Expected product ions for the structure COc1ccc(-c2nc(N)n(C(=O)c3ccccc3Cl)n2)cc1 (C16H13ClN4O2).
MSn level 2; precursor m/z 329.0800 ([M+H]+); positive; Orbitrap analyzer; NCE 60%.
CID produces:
139.0054:181 138.9944:999[C7H4ClO+] 129.0100:56 111.0438:24
